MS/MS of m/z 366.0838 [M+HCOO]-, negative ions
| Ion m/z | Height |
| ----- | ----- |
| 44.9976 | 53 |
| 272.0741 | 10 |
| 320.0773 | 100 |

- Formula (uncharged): C16H19NO2S2
- What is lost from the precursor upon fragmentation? CH2O2 (formic acid from the adduct) to 320.0773
- What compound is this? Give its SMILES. CSCCC(O)CNC(=O)c1ccc(-c2ccsc2)cc1
- Which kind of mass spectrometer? Orbitrap ID-X
- Collision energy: NCE 20
